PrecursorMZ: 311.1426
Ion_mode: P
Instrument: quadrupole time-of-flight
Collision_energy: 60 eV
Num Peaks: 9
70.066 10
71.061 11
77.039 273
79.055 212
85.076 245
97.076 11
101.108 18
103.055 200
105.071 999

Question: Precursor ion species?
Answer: [M+H]+
Question: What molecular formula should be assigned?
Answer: C15H22N2O3S
Question: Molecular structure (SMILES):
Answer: Cc1ccccc1CC(=O)N1CCN(S(C)(=O)=O)C(C)C1
